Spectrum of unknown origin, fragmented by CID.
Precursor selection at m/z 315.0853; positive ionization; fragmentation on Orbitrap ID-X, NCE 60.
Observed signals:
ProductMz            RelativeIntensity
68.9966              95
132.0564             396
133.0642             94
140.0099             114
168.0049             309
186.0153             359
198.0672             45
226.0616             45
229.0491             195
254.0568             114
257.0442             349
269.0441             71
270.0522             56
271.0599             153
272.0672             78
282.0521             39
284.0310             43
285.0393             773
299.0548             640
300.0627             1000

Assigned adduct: [M+H]+. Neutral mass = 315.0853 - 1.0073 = 314.0780 Da.
Note: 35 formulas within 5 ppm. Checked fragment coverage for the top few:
C12H15ClN4O4 -0.5 ppm, 99%
C15H16F2O3S -2.5 ppm, 100%
C17H14O6 -3.2 ppm, 100%
Tied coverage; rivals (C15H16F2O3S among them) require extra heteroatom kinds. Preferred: C17H14O6, -3.2 ppm, RDBE 11.
With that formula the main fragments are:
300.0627 C16H12O6+, loss of a methyl radical (CH3)
299.0548 C16H11O6+, loss of CH4
285.0393 C15H9O6+, loss of C2H6
272.0672 C15H12O5+, loss of C2H3O
271.0599 C15H11O5+, loss of C2H4O
270.0522 C15H10O5+, loss of C2H5O
269.0441 C15H9O5+, loss of C2H6O
257.0442 C14H9O5+, loss of C3H6O
254.0568 C15H10O4+, loss of C2H5O2
Which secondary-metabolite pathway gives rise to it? Shikimates and Phenylpropanoids; Isoflavonoids
Hit: Irisolidone, C17H14O6, COc1ccc(-c2coc3cc(O)c(OC)c(O)c3c2=O)cc1
